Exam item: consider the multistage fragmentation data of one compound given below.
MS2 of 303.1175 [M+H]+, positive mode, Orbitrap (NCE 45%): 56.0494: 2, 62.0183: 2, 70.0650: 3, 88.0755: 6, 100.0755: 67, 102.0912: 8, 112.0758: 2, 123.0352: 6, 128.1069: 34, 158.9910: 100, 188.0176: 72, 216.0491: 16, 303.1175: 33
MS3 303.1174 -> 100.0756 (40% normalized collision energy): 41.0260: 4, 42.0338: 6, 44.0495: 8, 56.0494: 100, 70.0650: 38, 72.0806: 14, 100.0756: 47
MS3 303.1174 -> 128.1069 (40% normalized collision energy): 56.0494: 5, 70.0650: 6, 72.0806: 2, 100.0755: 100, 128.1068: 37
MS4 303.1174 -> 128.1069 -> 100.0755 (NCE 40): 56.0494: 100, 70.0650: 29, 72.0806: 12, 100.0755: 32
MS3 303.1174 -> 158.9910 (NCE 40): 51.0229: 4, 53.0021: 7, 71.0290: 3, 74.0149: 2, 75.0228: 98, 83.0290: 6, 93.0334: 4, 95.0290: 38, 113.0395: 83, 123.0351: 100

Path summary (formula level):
C13H20FN2O3S+ -(C8H10FNO2S)-> C5H10NO+
C13H20FN2O3S+ -(C6H6FNO2S)-> C7H14NO+ -(C2H4)-> C5H10NO+
C13H20FN2O3S+ -(C7H16N2O)-> C6H4FO2S+
1. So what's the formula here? C13H19FN2O3S
2. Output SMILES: O=S(=O)(NCCCN1CCOCC1)c1ccccc1F
